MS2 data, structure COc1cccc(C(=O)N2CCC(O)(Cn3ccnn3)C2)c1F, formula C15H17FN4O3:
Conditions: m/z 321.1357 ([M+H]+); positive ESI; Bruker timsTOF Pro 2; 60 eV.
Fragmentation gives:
BIG PEAKS at m/z 95.0294 [C6H4F+]; 110.0166; 77.0386 [C6H5+]; 153.0354 [C8H6FO2+]; 125.0399 [C7H6FO+].
MID-SIZE PEAKS at m/z 75.0228 [C6H3+]; 97.0448 [C6H6F+]; 82.0211 [C5H3F+]; 74.0148.
SMALL PEAKS at m/z 81.0134 [C5H2F+]; 92.0261; 82.0655 [C5H8N+]; 123.0361; 112.0327.
